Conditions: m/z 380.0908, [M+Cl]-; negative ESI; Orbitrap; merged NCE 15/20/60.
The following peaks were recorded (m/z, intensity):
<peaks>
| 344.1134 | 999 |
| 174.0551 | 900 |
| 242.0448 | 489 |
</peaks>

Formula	C18H19NO6
Groups	ester, ketone, alcohol, benzene ring
Smiles	O1CCCC1COC(=O)C1=C(C)NC2(O)c3ccccc3C(=O)C12O
